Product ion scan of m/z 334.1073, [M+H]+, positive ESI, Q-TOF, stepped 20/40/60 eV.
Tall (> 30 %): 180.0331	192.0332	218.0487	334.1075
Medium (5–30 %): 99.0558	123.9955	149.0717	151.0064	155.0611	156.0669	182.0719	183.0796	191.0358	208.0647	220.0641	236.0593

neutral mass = 333.0993
precursor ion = C15H17ClN5O2+
fragments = 218.0487 C11H9ClN3+; 192.0332 C9H7ClN3+; 180.0331 C8H7ClN3+
formula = C15H16ClN5O2
rdbe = 10
groups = alcohol; aniline nitrogen; nitrile; pyridine; pyrrolidine; pyrazole; aryl chloride
smiles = Cc1nc(N2CC(O)C(Oc3cnn(C)c3)C2)c(Cl)cc1C#N
